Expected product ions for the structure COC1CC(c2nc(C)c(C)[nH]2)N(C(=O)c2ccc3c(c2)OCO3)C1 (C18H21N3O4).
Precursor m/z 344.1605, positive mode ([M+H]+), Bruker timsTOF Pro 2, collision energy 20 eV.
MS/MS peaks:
Peak m/z | 147.0921 | 344.1612 | 312.1347 | 149.0236 | 248.0917 | 222.0766
abundance | 100 | 52 | 8 | 7 | 2 | 2
